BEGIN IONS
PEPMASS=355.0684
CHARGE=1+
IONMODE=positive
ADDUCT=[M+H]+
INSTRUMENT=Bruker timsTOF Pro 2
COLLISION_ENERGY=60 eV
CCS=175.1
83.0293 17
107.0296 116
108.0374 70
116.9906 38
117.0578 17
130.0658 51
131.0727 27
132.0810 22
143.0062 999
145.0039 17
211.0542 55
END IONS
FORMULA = C16H16ClFN2O2S
SMILES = NS(=O)(=O)c1ccc2c(c1)N(Cc1ccc(F)cc1Cl)CCC2
